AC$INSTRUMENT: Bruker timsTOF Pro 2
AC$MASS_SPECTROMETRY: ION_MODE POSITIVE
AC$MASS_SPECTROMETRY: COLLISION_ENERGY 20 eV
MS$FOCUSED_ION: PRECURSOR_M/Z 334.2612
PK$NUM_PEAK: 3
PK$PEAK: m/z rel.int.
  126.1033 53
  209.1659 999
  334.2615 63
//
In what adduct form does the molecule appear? [M+H]+
Possible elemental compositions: C16H36N3O2P (-1.8 ppm), C18H31N5O (+3.2 ppm), C18H39NS2 (+4.6 ppm), C15H35N5OS (-6.9 ppm), C17H35NO5 (+7.2 ppm); 7 CHNOPSFCl formulas within 10 ppm
Which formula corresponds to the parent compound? C18H31N5O
What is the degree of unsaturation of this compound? 6
Canonical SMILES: CN(CCn1cccn1)C(=O)NC1CCN(CC2CCCC2)CC1
